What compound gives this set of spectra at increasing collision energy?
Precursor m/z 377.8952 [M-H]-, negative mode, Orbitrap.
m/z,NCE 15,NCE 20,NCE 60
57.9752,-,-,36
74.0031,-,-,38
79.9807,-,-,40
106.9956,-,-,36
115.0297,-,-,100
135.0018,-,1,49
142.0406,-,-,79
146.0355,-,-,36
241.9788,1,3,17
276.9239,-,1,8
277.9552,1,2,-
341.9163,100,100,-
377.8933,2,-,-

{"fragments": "135.0018 C6H3N2S-; 79.9807 H2NO2S-", "formula": "C8H8Cl3N3O4S2", "class": "Benzenoids > Benzene and substituted derivatives > Benzenesulfonamides", "smiles": "Nc1cc(C(Cl)=C(Cl)Cl)c(S(N)(=O)=O)cc1S(N)(=O)=O", "name": "Clorsulon"}
